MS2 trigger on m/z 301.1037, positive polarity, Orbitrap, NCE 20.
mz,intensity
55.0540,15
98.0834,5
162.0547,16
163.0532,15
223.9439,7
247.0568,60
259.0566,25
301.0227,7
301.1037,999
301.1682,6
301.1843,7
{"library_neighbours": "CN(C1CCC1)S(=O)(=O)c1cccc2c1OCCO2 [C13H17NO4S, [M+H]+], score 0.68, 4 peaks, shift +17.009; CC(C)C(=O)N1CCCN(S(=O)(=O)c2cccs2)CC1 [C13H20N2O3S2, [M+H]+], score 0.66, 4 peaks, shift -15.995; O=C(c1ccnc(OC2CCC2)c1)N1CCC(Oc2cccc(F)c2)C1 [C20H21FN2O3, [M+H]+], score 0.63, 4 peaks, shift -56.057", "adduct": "[M+H]+", "formula": "C13H20N2O2S2", "precursor_ion": "C13H21N2O2S2+", "fragments": "247.0568 C9H15N2O2S2+", "smiles": "O=S(=O)(c1cccs1)N1CCCN(C2CCC2)CC1", "name": "1-cyclobutyl-4-(thiophen-2-ylsulfonyl)-1,4-diazepane"}
